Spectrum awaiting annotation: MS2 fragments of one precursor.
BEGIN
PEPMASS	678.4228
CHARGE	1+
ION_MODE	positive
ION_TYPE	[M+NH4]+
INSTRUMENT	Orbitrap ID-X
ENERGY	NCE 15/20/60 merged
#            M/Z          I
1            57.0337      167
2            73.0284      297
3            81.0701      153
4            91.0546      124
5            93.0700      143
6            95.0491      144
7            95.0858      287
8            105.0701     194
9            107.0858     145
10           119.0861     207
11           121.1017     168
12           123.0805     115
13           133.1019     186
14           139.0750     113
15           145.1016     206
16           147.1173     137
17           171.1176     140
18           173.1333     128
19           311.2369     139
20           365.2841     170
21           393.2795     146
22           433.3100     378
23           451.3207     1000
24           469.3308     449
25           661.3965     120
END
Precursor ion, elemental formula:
C37H60NO10+
If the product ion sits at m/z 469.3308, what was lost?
C7H15NO6
Neutral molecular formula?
C37H56O10
Assigned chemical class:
Lipids and lipid-like molecules > Steroids and steroid derivatives > Cycloartanols and derivatives
Compound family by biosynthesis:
Terpenoids / Triterpenoids / Cycloartane triterpenoids
Putative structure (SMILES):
CC(=O)OC1CC23CC24CCC(OC2OCC(O)C(O)C2O)C(C)(C)C4CCC3C2(C)CC3OC4(CC(C)C3C12C)OCC1(C)OC14
State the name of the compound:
26-Deoxyactein
The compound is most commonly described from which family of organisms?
Ranunculaceae
